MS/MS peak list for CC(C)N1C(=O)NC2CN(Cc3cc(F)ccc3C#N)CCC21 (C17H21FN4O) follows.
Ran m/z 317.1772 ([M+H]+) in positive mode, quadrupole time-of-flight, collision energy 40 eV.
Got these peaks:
258.104 999
215.099 897
134.040 830
187.067 551
189.083 270
96.045 199
275.130 177
163.068 174
